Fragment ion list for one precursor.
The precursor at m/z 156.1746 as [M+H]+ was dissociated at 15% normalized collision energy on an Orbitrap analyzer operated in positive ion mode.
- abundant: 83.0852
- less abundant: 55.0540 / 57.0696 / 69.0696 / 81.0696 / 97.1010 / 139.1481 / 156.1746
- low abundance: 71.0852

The [M+H]+ assignment implies a neutral mass of 156.1746 - 1.0073 = 155.1673 Da.
Formula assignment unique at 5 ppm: C10H21N (err -0.5 ppm, RDBE 1).
Fragment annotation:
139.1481 C10H19+, loss of ammonia (H3N)
97.1010 C7H13+, loss of C3H9N
83.0852 C6H11+, loss of C4H11N
69.0696 C5H9+, loss of C5H13N
57.0696 C4H9+, loss of C6H13N; butyl cation
All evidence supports C10H21N with the connectivity CC1CCC(C(C)C)C(N)C1.
